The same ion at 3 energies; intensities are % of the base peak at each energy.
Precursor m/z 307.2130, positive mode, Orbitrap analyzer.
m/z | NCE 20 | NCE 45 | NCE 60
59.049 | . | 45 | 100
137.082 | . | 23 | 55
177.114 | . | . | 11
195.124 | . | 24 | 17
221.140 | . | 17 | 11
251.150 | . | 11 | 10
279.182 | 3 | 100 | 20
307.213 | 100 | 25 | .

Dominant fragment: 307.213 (C16H27N4O2+) at low energy, 59.049 (C3H7O+) at high energy.
Question: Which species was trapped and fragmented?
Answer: [M+H]+
Question: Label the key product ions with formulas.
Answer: 279.182 C14H23N4O2+, 251.150 C12H19N4O2+, 221.140 C11H17N4O+, 195.124 C9H15N4O+, 177.114 C9H13N4+, 137.082 C6H9N4+, 59.049 C3H7O+
Question: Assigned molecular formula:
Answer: C16H26N4O2
Question: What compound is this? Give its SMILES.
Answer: COCCn1c(C2CCC2)nnc1N1CCOC2(CCC2)C1
